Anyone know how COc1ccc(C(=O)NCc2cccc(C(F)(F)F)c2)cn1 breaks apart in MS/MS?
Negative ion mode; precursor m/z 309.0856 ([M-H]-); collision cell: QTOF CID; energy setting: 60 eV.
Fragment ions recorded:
INTERMEDIATE, 5 to 30%: 93.024 93.026 108.045 145.026
DOMINANT, over 30%: 76.019 93.022
